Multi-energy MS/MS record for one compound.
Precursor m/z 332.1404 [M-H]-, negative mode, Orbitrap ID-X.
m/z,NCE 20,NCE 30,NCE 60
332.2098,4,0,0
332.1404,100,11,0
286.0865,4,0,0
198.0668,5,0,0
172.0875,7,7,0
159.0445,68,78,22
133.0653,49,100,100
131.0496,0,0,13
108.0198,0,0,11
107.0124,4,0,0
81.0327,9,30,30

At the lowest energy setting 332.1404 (C20H18N3O2-) is the base peak; at the highest, 133.0653 (C9H9O-) is.
{"formula": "C20H19N3O2", "smiles": "O=C(Nc1cnn(Cc2ccccc2)c1)C1CCOc2ccccc21"}
